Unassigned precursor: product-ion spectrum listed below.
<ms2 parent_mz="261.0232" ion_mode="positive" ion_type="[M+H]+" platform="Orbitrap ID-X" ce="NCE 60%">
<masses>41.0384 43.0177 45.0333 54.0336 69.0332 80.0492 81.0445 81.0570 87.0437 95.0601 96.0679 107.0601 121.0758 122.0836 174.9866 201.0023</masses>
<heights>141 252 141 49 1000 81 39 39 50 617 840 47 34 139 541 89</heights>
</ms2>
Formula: C9H13BrN2O2
Smiles: Cc1nn(C(C)CC(=O)O)c(C)c1Br
